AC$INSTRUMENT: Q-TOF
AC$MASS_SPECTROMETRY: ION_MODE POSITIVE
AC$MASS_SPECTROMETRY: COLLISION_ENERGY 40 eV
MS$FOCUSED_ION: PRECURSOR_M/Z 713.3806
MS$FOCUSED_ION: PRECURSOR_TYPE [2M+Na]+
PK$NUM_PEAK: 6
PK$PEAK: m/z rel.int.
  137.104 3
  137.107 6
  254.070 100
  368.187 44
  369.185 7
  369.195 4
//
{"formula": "C18H24FN5O", "precursor_ion": "C36H48F2N10NaO2+", "fragments": "254.070 C12H10FN3NaO+", "smiles": "CN1CCCN(C(=O)NC(c2cccc(F)c2)c2nccn2C)CC1"}
